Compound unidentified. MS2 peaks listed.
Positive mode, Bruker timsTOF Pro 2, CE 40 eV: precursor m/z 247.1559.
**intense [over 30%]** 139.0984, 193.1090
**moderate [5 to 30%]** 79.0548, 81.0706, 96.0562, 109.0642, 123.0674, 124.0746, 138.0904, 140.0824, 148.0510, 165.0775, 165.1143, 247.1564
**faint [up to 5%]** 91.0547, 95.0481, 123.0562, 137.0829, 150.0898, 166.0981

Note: [M+H]+ assumed; M = 247.1559 - 1.0073 = 246.1486 Da.
Even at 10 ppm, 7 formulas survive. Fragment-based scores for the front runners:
C13H18N4O +2.3 ppm, 99%
C10H19FN4O2 -2.4 ppm, 49%
C13H26S2 +4.2 ppm, 36%
C11H23N2O2P -4.4 ppm, 6%
C12H22O5 +7.7 ppm, 5%
Formula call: C13H18N4O | +2.3 ppm | RDBE 7
Annotated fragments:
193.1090 C9H13N4O+, loss of C4H6
165.0775 C7H9N4O+, loss of C6H10
148.0510 C7H6N3O+, loss of C6H13N
139.0984 C6H11N4+, loss of C7H8O
123.0674 C5H7N4+, loss of C8H12O
109.0642 C7H9O+, loss of C6H10N4
81.0706 C6H9+, loss of C7H10N4O
These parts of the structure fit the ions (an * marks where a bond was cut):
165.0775 *C(=O)Nc1cncnc1N(C)C
139.0984 *Nc1cncnc1N(C)C
109.0642 *C(=O)C1CC=CCC1
81.0706 *C1CC=CCC1
Pretty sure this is N-[4-(dimethylamino)pyrimidin-5-yl]cyclohex-3-ene-1-carboxamide, C13H18N4O, SMILES CN(C)c1ncncc1NC(=O)C1CC=CCC1.
Stereo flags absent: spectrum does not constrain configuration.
